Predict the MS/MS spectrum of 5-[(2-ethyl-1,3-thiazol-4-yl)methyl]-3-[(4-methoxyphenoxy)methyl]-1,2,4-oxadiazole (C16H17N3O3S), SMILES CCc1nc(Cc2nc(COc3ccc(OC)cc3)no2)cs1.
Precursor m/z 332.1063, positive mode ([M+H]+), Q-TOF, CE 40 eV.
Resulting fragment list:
126.0378 [100]
134.0607 [31]
138.0558 [25]
149.0713 [28]
154.0328 [38]
162.0557 [94]
164.0591 [22]
179.0822 [53]
Collision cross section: 171.9
